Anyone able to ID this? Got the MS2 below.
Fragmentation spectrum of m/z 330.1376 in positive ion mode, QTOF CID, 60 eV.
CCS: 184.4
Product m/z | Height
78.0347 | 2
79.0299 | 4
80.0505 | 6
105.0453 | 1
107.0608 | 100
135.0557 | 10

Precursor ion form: [M+H]+. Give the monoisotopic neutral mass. 329.1295. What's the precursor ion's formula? C18H21ClN3O+. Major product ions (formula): 135.0557 C7H7N2O+; 107.0608 C6H7N2+; 80.0505 C5H6N+. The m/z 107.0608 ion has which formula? C6H7N2+. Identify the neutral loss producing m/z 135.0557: C11H14ClN. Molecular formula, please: C18H20ClN3O. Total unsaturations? 10. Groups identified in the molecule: amide; benzene ring; piperidine; pyrimidine; aryl chloride. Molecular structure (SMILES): C1(c2ccc(Cl)cc2)CCN(C(=O)CCc2ncccn2)CC1.
